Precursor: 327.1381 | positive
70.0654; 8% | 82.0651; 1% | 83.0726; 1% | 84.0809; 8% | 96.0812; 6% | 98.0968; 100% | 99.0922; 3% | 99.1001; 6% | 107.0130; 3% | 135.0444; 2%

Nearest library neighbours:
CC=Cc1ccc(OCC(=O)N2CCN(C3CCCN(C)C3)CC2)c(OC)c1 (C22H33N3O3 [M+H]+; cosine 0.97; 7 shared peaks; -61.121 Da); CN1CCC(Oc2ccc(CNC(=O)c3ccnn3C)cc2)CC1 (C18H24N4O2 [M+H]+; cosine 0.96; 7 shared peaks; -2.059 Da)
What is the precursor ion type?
[M+H]+
Candidate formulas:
C23H18O2 (+0.4 ppm), C15H22N2O4S (+2.4 ppm), C17H20F2O4 (-6.6 ppm), C17H23ClO4 (+7.2 ppm), C12H26N2O4S2 (-7.9 ppm); 54 CHNOPSFCl formulas within 10 ppm
Give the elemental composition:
C15H22N2O4S
Major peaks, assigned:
98.0968 C6H12N+, 96.0812 C6H10N+, 84.0809 C5H10N+, 70.0654 C4H8N+
Diagnostic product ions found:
84.0809 = tetrahydropyridinium (piperidine type)
In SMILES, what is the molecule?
CN1CCCC(N(C)S(=O)(=O)c2cccc3c2OCCO3)C1
Chemical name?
N-methyl-N-(1-methylpiperidin-3-yl)-2,3-dihydro-1,4-benzodioxine-5-sulfonamide
Which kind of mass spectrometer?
Bruker timsTOF Pro 2
Which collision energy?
40 eV
Collision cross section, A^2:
176.7
